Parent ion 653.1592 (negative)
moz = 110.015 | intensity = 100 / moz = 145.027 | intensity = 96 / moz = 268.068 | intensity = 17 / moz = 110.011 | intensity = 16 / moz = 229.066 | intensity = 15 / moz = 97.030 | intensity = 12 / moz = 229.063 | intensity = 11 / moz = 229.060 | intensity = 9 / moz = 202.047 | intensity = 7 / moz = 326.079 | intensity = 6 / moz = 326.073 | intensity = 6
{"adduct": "[2M-H]-", "formula": "C14H12F3N3O3", "smiles": "O=C(Cn1[nH]c(=O)ccc1=O)NCc1cccc(C(F)(F)F)c1", "instrument": "Bruker timsTOF Pro 2", "collision_energy": "60 eV", "ccs": "233.7"}
